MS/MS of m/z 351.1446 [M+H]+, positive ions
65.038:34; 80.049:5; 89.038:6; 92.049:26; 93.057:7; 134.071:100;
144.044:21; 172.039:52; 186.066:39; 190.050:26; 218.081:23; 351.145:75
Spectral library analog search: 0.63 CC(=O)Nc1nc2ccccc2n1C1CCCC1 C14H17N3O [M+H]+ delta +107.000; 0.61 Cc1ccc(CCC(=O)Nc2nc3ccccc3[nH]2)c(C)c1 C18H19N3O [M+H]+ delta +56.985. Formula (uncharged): C19H18N4O3. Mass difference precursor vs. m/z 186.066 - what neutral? C9H11NO2. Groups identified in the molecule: amide, benzene ring, imidazole. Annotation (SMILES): CCOc1ccccc1NC(=O)C1CC(=O)n2c(nc3ccccc32)N1. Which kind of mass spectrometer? Orbitrap ID-X, MSn scans merged into one pseudo-MS2. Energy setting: NCE 20/30/40/60 merged.
